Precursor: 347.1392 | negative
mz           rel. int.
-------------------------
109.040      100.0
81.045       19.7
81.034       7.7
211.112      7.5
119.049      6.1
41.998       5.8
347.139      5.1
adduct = [M-H]-
formula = C21H20N2O3
precursor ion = C21H19N2O3-
fragments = 211.112 C15H15O-, 119.049 C8H7O-, 109.040 C5H5N2O-, 81.045 C4H5N2-, 41.998 CNO-
groups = amide; alcohol; benzene ring; furan
smiles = Cc1ccc(C(O)(C(=O)NN=Cc2ccco2)c2ccc(C)cc2)cc1
instrument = Orbitrap ID-X
collision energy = NCE 30
